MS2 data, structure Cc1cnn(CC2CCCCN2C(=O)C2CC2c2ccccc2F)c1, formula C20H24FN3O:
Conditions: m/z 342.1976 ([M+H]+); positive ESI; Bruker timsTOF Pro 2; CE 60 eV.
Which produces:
peak_list <- data.frame(peak_mz = c(70.0662, 81.0706, 98.0969, 109.0453, 115.0547, 125.0391, 133.0454, 135.0609, 145.0454, 162.0481, 163.0559, 173.0517, 260.1455),
  int = c(3, 2, 33, 33, 58, 9, 28, 78, 100, 3, 17, 10, 9),
  annotation = c("C4H8N+", "C6H9+", "C6H12N+", "C7H6F+", "C9H7+", "C10H5+", "C9H6F+", "C9H8F+", "C10H6F+", NA, "C10H8FO+", NA, "C16H19FNO+"))
Collision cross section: 184.1
